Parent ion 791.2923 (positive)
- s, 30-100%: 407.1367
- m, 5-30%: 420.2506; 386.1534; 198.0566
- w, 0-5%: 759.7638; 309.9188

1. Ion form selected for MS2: [2M+Na]+
2. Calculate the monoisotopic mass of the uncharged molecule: 384.1508
3. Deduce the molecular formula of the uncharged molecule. C21H24N2O3S
4. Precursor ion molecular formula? C42H48N4NaO6S2+
5. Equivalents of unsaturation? 11
6. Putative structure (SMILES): O=C(NC(Cc1ccccc1)C1CC1)N1CCS(=O)(=O)c2ccccc2C1
7. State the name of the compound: N-(1-cyclopropyl-2-phenylethyl)-1,1-dioxo-2,3,4,5-tetrahydro-1lambda6,4-benzothiazepine-4-carboxamide
8. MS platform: Bruker timsTOF Pro 2
9. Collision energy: 20/40/60 eV combined
10. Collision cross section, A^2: 273.0
